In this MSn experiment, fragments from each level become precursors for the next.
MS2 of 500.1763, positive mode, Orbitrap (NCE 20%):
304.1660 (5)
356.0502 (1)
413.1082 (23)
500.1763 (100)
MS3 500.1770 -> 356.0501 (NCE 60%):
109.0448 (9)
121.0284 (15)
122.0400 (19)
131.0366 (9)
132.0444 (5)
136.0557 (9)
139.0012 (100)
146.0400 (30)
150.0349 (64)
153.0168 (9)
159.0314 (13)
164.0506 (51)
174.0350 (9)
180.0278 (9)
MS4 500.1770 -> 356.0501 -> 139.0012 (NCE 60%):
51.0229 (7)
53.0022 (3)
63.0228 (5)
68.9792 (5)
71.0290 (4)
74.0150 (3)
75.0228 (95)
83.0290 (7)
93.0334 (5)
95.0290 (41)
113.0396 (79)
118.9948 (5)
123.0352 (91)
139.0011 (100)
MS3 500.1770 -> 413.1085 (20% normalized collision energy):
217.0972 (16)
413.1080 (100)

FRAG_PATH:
C24H27FN5O4S+ -(C7H16N2O)-> C17H11FN3O3S+
C24H27FN5O4S+ -(C4H9NO)-> C20H18FN4O3S+
adduct	[M+H]+
formula	C24H26FN5O4S
name	N-(2-FLUOROPHENYL)-5-[(4-{[3-(MORPHOLIN-4-YL)PROPYL]CARBAMOYL}PHENOXY)METHYL]-1,3,4-THIADIAZOLE-2-CARBOXAMIDE
smiles	O=C(NCCCN1CCOCC1)c1ccc(OCc2nnc(C(=O)Nc3ccccc3F)s2)cc1
